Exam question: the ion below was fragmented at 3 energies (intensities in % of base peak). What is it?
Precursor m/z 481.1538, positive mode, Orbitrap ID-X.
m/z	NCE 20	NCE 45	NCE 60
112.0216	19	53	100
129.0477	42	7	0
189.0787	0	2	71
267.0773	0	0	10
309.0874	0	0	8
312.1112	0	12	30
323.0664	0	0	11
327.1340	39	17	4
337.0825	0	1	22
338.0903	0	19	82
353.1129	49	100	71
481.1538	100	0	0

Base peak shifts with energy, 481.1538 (C24H25N4O5S+) first, then 112.0216 (C5H6NS+) at the top of the ramp.
adduct	[M+H]+
fragments	353.1129 C19H17N2O5+, 337.0825 C18H13N2O5+, 327.1340 C18H19N2O4+, 189.0787 C11H11NO2+, 129.0477 C5H9N2S+, 112.0216 C5H6NS+
formula	C24H24N4O5S
class	Organooxygen compounds / Ethers
smiles	COc1cc(Oc2ccnc3cc(OC)c(OC)cc23)ccc1NC(=O)NC(C)c1nccs1
